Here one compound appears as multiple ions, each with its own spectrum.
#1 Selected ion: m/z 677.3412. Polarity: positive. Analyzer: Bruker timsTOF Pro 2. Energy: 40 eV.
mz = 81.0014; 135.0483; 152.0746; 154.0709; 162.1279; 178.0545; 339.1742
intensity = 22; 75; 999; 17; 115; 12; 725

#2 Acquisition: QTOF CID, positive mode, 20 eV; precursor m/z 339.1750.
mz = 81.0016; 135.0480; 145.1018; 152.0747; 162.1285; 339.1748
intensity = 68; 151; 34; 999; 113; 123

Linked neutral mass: 338.1670 from 677.3412 as [2M+H]+; 338.1677 from 339.1750 as [M+H]+
Q: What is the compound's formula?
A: C17H26N2O3S
Q: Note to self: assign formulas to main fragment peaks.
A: from the [2M+H]+ precursor, 162.1279 C11H16N+; 152.0746 C5H14NO2S+; 135.0483 C5H11O2S+
Q: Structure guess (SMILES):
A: CC(CCS(C)(=O)=O)NC(=O)NCC1(C)Cc2ccccc2C1
Q: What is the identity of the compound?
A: 3-(4-methanesulfonylbutan-2-yl)-1-[(2-methyl-2,3-dihydro-1H-inden-2-yl)methyl]urea
